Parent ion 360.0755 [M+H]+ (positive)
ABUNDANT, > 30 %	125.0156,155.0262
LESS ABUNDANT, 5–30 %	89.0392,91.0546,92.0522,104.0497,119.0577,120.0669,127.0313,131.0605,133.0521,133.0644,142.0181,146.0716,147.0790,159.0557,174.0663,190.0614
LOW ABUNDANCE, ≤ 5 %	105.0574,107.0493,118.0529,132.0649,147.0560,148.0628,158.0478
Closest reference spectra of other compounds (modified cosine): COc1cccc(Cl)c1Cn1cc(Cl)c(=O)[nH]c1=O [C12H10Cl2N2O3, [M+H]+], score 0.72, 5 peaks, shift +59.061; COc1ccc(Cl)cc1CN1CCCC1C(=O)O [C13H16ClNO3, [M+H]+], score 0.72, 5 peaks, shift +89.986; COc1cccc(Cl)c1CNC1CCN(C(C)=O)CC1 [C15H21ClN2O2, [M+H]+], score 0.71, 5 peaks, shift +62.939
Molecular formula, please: C17H14ClN3O4
What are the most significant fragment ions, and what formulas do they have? 190.0614 C9H8N3O2+; 155.0262 C8H8ClO+; 133.0644 C9H9O+; 127.0313 C7H8Cl+; 125.0156 C7H6Cl+; 104.0497 C7H6N+; 91.0546 C7H7+; 89.0392 C7H5+
Enter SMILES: Cc1c(Cl)cccc1OCC(=O)Nc1cccc(-c2noc(=O)[nH]2)c1
Instrument: Bruker timsTOF Pro 2
Collision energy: 40 eV
Collision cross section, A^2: 208.2
